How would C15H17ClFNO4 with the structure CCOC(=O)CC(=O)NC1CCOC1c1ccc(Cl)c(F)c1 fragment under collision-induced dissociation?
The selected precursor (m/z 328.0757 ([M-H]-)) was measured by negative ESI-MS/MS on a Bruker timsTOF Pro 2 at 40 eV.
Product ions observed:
128.9913, 9 (C6H3ClF-)
159.0024, 39 (C7H5ClFO-)
182.0191, 100 (C9H6ClFN-)
208.0322, 37 (C11H8ClFN-)
CCS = 184.7
